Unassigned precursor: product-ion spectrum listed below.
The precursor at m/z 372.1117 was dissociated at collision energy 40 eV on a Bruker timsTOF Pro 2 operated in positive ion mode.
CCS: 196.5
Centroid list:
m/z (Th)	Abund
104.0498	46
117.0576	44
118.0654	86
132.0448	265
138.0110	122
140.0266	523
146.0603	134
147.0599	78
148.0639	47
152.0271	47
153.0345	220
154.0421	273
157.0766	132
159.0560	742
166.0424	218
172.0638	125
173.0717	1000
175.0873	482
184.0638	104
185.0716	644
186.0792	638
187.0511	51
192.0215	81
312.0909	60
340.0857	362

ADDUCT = [M+H]+
FORMULA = C19H18ClN3O3
SMILES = c1cc(Cl)ccc1N1CCC(Nc2ccc3oc(COC)nc3c2)C1=O
